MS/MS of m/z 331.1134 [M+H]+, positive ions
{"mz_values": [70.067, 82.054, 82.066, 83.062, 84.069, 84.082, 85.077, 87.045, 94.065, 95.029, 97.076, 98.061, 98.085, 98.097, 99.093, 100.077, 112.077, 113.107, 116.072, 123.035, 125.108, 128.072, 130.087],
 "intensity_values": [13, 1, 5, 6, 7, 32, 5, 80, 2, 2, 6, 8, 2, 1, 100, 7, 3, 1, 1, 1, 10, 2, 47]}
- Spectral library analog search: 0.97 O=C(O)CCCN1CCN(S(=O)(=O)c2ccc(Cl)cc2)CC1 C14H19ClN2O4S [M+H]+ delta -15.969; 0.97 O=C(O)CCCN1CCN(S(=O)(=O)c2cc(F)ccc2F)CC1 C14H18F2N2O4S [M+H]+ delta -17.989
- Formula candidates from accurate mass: C9H15ClN10O2 (-2.0 ppm), C14H19FN2O4S (+3.5 ppm), C11H23FN2O4S2 (-6.7 ppm); 74 CHNOPSFCl formulas within 10 ppm
- Formula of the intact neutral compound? C14H19FN2O4S
- Formula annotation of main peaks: 130.087 C6H12NO2+; 125.108 C7H13N2+; 99.093 C5H11N2+; 98.061 C5H8NO+; 87.045 C4H7O2+; 84.082 C5H10N+; 84.069 C4H8N2+; 70.067 C4H8N+
- Write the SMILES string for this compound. c1(S(=O)(=O)N2CCN(CCCC(=O)O)CC2)ccccc1F
- Instrument: Bruker timsTOF Pro 2
- CE: 60 eV
- CCS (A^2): 173.0
